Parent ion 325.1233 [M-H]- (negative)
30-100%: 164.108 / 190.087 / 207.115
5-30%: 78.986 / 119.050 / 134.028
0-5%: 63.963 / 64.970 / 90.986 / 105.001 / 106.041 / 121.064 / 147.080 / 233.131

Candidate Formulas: C15H22N2O4S (+1.7 ppm), C16H23O5P (+6.9 ppm), C15H19FN2O5 (+8.5 ppm); 53 CHNOPSFCl formulas within 10 ppm
Formula: C15H22N2O4S
Groups: sulfone, phenol, urea, benzene ring
Smiles: CC(CCc1ccc(O)cc1)NC(=O)N1CCS(=O)(=O)CC1
Instrument: Bruker timsTOF Pro 2
Collision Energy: 40 eV
Ccs: 173.4
